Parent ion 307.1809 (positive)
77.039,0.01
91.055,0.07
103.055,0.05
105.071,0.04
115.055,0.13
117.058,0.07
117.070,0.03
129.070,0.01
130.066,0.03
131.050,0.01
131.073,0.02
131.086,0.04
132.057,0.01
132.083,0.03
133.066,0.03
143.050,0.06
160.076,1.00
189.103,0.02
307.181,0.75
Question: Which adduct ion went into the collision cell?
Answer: [M+H]+
Question: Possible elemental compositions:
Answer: C20H22N2O (+1.3 ppm), C10H20F2N8O (+2.6 ppm), C12H26N4O3S (+3.5 ppm), C18H27O2P (-4.1 ppm); 19 CHNOPSFCl formulas within 10 ppm
Question: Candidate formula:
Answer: C20H22N2O
Question: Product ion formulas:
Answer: 160.076 C10H10NO+, 115.055 C9H7+, 91.055 C7H7+
Question: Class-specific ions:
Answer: 91.055 = benzyl/tropylium
Question: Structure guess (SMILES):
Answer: c1cc2c(c(C(=O)N3CCC(c4ccccc4)C3)c1)CNCC2
Question: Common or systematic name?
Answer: 8-(3-phenylpyrrolidine-1-carbonyl)-1,2,3,4-tetrahydroisoquinoline
Question: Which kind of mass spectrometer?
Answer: Bruker timsTOF Pro 2
Question: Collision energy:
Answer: stepped 20/40/60 eV
Question: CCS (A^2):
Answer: 170.6
